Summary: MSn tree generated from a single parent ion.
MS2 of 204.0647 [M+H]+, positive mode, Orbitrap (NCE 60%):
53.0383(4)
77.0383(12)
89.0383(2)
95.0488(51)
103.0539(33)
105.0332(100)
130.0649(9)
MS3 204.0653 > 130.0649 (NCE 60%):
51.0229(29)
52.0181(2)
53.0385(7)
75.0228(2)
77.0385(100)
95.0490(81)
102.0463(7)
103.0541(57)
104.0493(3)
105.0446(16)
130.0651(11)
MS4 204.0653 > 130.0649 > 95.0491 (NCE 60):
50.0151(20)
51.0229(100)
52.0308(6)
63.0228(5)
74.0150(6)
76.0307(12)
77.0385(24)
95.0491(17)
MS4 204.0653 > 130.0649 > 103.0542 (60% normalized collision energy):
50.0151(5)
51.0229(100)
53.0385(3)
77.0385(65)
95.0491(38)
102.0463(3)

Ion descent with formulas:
C11H10NO3+ -(C2H2O3)-> C9H8N+ -(CHN)-> C8H7+
Formula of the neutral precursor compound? C11H9NO3. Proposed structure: Cc1nc(C(=O)O)c(-c2ccccc2)o1.
